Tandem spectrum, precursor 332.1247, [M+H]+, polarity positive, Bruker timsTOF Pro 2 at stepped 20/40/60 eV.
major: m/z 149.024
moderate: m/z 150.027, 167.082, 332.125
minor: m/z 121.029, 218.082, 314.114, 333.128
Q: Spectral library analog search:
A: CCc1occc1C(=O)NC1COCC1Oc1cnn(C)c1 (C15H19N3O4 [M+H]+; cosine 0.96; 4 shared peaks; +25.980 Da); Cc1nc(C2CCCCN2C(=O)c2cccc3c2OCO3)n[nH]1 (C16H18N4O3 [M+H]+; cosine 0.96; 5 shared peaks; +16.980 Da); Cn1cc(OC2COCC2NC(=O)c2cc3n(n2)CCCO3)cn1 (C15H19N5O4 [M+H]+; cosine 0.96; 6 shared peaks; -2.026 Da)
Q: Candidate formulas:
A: C16H17N3O5 (+1.8 ppm), C12H21F3NO4P (+4.2 ppm), C13H21N3O5S (-8.4 ppm); 59 CHNOPSFCl formulas within 10 ppm
Q: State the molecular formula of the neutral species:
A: C16H17N3O5
Q: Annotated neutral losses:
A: H2O (water) to 314.114
Q: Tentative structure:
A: c1nn(C)cc1OC1COCC1NC(=O)c1cccc2c1OCO2
